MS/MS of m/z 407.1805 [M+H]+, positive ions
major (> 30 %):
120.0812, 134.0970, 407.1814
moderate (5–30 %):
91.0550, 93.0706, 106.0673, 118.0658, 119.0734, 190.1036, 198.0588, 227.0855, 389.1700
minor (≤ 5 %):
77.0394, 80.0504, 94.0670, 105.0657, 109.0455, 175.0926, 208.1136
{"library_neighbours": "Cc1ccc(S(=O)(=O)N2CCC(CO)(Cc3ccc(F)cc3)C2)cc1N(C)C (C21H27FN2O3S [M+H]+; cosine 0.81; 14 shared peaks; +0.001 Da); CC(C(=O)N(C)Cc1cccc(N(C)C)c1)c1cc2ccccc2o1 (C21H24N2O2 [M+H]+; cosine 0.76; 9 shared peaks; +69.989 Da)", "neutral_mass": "406.1726", "candidate_formulas": "C21H27FN2O3S (+1.4 ppm), C18H28ClF5O2 (+8.4 ppm), C10H25ClF2N10O3 (-8.7 ppm); 135 CHNOPSFCl formulas within 10 ppm", "formula": "C21H27FN2O3S", "precursor_ion": "C21H28FN2O3S+", "fragments": "389.1700 C21H26FN2O2S+; 198.0588 C9H12NO2S+; 190.1036 C12H13FN+; 120.0812 C8H10N+; 119.0734 C8H9N+", "neutral_losses": "H2O (water) to 389.1700", "smiles": "Cc1ccc(S(=O)(=O)N2CCC(O)(Cc3ccccc3F)CC2)cc1N(C)C", "instrument": "Bruker timsTOF Pro 2", "collision_energy": "20/40/60 eV combined", "ccs": "205.3"}
